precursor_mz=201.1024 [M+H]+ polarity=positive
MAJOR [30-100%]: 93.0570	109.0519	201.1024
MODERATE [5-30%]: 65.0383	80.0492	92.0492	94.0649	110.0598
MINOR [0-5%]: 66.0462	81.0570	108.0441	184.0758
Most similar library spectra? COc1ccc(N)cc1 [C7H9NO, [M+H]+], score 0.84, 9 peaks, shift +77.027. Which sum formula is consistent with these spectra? C12H12N2O. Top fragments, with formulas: 110.0598 C6H8NO+, 109.0519 C6H7NO+, 93.0570 C6H7N+, 80.0492 C5H6N+, 65.0383 C5H5+. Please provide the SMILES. Oc1ccccc1NCc1ccccn1. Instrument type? Orbitrap ID-X. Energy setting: merged NCE 20/30/60.
